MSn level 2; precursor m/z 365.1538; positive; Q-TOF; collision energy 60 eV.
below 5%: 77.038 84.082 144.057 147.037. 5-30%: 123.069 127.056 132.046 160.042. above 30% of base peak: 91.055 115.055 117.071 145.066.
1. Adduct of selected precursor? [M+H]+
2. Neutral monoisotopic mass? 364.1457
3. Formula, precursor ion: C18H25N2O4S+
4. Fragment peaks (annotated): 145.066 C10H9O+, 117.071 C9H9+, 115.055 C9H7+
5. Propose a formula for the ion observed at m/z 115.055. C9H7+
6. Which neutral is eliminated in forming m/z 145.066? C8H16N2O3S
7. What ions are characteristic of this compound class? 84.082 = tetrahydropyridinium (piperidine type)
8. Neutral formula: C18H24N2O4S
9. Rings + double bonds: 8
10. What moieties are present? amide, sulfonamide, benzene ring, piperidine, furan
11. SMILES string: c1cccc2cc(C(C)NC(=O)C3CCN(S(=O)(=O)CC)CC3)oc12
